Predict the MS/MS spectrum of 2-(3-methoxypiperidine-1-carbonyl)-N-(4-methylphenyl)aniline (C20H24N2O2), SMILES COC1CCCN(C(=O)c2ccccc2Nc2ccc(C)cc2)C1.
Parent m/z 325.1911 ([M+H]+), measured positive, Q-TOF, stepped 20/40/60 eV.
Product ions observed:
strong (>30%): 210.0931
medium (5-30%): 167.0738 195.0689
weak (<5%): 116.1080 209.0844
CCS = 176.2
